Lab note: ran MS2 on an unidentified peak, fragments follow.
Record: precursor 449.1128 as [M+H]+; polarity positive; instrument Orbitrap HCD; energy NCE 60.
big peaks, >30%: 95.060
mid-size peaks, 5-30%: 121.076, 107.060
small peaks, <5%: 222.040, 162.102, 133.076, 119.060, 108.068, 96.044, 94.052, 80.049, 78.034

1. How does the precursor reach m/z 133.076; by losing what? C12H16N2O2S3
2. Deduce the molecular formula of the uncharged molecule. C20H24N4O2S3
3. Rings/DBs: 11
4. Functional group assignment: aniline nitrogen, sulfonamide, pyridine, piperazine, thiophene, thiazole
5. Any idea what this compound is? 1-{[4-(4-TERT-BUTYL-1,3-THIAZOL-2-YL)THIOPHEN-2-YL]SULFONYL}-4-(PYRIDIN-2-YL)PIPERAZINE
6. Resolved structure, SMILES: CC(C)(C)c1csc(-c2csc(S(=O)(=O)N3CCN(c4ccccn4)CC3)c2)n1
